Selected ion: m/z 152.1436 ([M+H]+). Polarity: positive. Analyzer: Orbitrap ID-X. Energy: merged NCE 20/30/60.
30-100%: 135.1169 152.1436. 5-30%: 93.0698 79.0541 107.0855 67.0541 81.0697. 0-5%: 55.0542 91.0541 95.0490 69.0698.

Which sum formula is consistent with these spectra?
C10H17N
Compound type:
Organic nitrogen compounds > Organonitrogen compounds > Amines
What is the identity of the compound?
amantadine
Structural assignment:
NC12CC3CC(CC(C3)C1)C2
